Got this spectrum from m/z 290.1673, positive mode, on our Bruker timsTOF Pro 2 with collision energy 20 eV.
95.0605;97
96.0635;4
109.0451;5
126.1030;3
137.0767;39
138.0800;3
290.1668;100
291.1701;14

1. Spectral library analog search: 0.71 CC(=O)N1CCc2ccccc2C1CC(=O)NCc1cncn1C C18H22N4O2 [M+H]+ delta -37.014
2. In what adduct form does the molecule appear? [M+H]+
3. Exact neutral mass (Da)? 289.1590
4. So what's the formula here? C16H20FN3O
5. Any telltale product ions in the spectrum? 109.0451 = fluorobenzyl
6. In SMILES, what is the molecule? CN(Cc1nccn1C)C(=O)C(C)(C)c1ccccc1F
